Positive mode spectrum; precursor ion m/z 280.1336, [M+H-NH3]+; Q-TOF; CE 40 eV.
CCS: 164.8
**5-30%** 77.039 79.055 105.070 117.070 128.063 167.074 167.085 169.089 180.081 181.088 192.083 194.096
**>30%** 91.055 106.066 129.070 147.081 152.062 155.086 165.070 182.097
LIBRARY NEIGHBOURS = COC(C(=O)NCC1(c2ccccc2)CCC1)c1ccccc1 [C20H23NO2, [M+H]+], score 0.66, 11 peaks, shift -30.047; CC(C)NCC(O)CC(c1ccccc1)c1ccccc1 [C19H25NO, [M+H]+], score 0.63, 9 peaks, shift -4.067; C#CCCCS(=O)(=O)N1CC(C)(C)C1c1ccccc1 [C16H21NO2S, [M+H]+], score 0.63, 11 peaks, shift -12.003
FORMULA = C18H20N2O2
SMILES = Cc1ccc(NC(=O)CCCc2ccccc2)cc1C(N)=O
